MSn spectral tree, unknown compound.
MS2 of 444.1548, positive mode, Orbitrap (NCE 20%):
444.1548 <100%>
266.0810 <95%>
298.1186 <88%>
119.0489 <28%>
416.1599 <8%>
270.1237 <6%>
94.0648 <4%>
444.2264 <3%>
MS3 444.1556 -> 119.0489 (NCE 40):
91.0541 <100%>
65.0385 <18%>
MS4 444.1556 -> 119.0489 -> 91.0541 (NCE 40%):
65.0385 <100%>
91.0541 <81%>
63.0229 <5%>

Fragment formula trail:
C25H22N3O5+ -(C17H15N3O4)-> C8H7O+ -(CO)-> C7H7+
Q: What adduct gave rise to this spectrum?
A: [M+H]+
Q: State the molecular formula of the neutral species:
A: C25H21N3O5
Q: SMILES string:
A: C1c2ccccc2OC1C(=O)Nc1cccc(C(=O)Nc2ccc3c(c2)NC(=O)C(C)O3)c1
